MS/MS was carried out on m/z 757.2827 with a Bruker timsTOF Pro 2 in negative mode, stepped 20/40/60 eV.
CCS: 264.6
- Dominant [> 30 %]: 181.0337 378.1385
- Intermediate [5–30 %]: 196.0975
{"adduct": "[2M-H]-", "neutral_mass": "379.1453", "formula": "C19H25NO5S", "fragments": "378.1385 C19H24NO5S-; 196.0975 C10H14NO3-; 181.0337 C9H9O2S-", "smiles": "CC1(C(=O)O)CCN(C(=O)CCS(=O)(=O)c2ccc3c(c2)CCC3)CC1"}
